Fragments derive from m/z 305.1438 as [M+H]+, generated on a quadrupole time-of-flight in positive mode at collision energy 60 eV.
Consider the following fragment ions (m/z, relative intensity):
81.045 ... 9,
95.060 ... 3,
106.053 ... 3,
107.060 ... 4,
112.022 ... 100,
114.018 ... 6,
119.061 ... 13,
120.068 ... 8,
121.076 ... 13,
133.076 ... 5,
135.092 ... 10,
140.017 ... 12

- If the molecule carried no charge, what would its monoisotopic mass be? 304.1358
- Candidate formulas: C9H19F3N4O4 (+2.2 ppm), C15H20N4OS (+2.4 ppm), C12H18F6N2 (-2.9 ppm), C13H25N2O2PS (-3.0 ppm), C8H17FN10S (+7.5 ppm); 32 CHNOPSFCl formulas within 10 ppm
- Best-fit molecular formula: C15H20N4OS
- From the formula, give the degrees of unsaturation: 8
- Connectivity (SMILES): CCc1ncc(C(=O)N(C)CC2CCc3nccn3C2)s1
- Name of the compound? 2-ethyl-N-({5H,6H,7H,8H-imidazo[1,2-a]pyridin-6-yl}methyl)-N-methyl-1,3-thiazole-5-carboxamide
